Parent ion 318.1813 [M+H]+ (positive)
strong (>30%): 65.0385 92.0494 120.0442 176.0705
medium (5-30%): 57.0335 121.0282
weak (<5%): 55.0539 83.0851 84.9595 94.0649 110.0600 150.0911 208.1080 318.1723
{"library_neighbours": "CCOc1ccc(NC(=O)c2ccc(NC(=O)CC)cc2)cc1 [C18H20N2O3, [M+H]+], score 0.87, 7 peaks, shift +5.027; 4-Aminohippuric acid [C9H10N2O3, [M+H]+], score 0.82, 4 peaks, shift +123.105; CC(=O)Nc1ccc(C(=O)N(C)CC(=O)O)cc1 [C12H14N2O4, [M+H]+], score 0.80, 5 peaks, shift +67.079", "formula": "C17H23N3O3", "smiles": "CCC(=O)Nc1ccc(C(=O)NNC(=O)C2CCCCC2)cc1", "instrument": "Orbitrap ID-X, MSn scans merged into one pseudo-MS2", "collision_energy": "merged NCE 15/20/40/60"}
